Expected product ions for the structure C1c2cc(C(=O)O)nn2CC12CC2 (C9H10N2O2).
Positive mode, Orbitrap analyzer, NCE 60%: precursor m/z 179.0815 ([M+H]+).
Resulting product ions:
51.0227	26.3
53.0020	25.6
77.0382	49.1
79.0175	53.0
79.0539	92.1
95.0488	100.0
103.0539	38.3
105.0444	21.5
